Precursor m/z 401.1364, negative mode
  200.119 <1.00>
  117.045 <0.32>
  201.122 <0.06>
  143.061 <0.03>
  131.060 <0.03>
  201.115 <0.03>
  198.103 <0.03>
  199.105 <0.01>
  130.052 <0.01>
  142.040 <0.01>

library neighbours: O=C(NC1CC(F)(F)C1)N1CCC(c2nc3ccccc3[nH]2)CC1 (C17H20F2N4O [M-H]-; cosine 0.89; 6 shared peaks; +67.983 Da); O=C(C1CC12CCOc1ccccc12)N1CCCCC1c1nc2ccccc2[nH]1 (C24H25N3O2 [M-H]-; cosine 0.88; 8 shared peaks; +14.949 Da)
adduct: [M+Cl]-
neutral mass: 366.1667
formula: C18H21F3N4O
fragments: 200.119 C12H14N3-, 143.061 C9H7N2-, 117.045 C7H5N2-
smiles: C(=O)(NC1CC(C(F)(F)F)C1)N1CCCCC1c1nc2ccccc2[nH]1
instrument: Bruker timsTOF Pro 2
collision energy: 60 eV
ccs: 273.0
